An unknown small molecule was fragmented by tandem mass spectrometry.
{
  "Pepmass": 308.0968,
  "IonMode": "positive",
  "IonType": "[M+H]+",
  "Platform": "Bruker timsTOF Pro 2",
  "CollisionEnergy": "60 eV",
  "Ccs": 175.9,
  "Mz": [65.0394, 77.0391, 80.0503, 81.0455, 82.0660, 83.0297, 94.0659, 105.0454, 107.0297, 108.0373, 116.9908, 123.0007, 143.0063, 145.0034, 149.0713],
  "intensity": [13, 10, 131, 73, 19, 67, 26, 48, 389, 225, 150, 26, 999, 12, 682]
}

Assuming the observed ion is [M+H]+, M is 308.0968 - 1.0073 = 307.0895 Da.
Even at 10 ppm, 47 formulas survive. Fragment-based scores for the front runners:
C11H16F2N3O3P -0.7 ppm, 100%
C10H12F3N5O3 +1.0 ppm, 100%
C12H16ClF2N3O2 -1.3 ppm, 100%
C15H15ClFN3O +2.5 ppm, 100%
C8H12ClF2N9 +7.5 ppm, 100%
Although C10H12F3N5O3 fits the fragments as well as C15H15ClFN3O does, the formula is C15H15ClFN3O (+2.5 ppm, RDBE 9).
Peak-by-peak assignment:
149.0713 C8H9N2O+, loss of C7H7ClFN
143.0063 C7H5ClF+, loss of C8H11N3O
108.0373 C7H5F+, loss of C8H11ClN3O
107.0297 C7H4F+, loss of C8H12ClN3O
Structural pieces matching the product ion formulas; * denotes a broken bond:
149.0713 *C(=O)c1cc(C2CC2)n(C)n1
143.0063 *Cc1ccc(F)c(Cl)c1
108.0373 *Cc1ccc(F)c(*)c1
107.0297 *Cc1ccc(F)c(*)c1
Record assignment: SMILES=Cn1nc(C(=O)NCc2ccc(F)c(Cl)c2)cc1C1CC1; formula=C15H15ClFN3O
